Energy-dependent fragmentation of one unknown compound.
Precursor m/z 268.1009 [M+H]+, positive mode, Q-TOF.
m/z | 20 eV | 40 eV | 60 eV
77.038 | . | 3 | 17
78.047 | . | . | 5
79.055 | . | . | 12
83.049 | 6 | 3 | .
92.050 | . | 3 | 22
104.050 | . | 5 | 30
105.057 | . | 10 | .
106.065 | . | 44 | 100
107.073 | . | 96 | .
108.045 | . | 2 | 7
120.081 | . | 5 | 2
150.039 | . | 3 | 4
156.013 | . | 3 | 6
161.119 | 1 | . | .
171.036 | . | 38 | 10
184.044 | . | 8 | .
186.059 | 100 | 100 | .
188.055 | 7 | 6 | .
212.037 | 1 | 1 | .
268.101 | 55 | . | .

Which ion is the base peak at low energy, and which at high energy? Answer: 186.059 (C8H12NO2S+) and 106.065 (C7H8N+), respectively.
- Fragmentation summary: 186.059 C8H12NO2S+; 171.036 C7H9NO2S+; 107.073 C7H9N+; 106.065 C7H8N+; 105.057 C7H7N+; 104.050 C7H6N+; 92.050 C6H6N+; 79.055 C6H7+
- Neutral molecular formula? C13H17NO3S
- SMILES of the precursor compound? C=CCCC(=O)N(C)c1ccccc1S(C)(=O)=O
